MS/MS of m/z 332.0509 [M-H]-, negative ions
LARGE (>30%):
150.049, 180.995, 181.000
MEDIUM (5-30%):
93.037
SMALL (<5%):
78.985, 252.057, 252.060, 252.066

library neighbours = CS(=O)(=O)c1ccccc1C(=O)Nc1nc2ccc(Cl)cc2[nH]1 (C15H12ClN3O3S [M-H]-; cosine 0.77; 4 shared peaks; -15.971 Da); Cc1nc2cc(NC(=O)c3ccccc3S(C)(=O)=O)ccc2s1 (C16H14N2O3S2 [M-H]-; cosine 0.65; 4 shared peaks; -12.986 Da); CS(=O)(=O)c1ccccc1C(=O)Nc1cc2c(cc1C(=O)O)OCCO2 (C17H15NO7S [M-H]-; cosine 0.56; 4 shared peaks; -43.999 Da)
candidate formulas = C15H12FN3O3S (-0.5 ppm), C14H14ClF2NO4 (+0.7 ppm), C12H14Cl2FN5O (+6.7 ppm), C9H14F3N3O5S (-7.4 ppm); 86 CHNOPSFCl formulas within 10 ppm
formula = C15H12FN3O3S
fragments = 180.995 C8H5O3S-; 150.049 C7H5FN3-; 78.985 CH3O2S-
smiles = c1(C(=O)Nc2nc3ccc(F)cc3[nH]2)ccccc1S(C)(=O)=O
instrument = Bruker timsTOF Pro 2
collision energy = 40 eV
ccs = 173.2
